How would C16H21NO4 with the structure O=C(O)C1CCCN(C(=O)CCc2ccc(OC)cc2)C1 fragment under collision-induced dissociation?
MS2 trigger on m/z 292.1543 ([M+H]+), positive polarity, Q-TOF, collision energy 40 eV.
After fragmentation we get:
         质荷比         相对强度
     77.0388            2
     84.0813           29
     91.0544            3
    112.0763           23
    121.0654          100
    130.0864           14
    135.0805            3
